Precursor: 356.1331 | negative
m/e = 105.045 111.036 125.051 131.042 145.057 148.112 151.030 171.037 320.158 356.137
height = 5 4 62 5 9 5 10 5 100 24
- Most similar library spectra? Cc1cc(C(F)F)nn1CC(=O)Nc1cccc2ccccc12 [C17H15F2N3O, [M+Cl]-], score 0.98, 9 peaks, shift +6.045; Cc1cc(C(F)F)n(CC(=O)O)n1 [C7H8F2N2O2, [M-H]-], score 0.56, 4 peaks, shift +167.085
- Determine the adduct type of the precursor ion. [M+Cl]-
- Write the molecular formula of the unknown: C17H21F2N3O
- Annotated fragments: 148.112 C10H14N-, 145.057 C6H7F2N2-, 131.042 C5H5F2N2-, 125.051 C6H6FN2-, 105.045 C6H5N2-
- Loss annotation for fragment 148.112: C7H7ClF2N2O
- Canonical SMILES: CCC(C)c1ccc(NC(=O)Cn2nc(C(F)F)cc2C)cc1
- What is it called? N-(4-sec-butylphenyl)-2-[3-(difluoromethyl)-5-methyl-1H-pyrazol-1-yl]acetamide
- MS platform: Orbitrap ID-X
- Which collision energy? NCE 15/20/60 merged
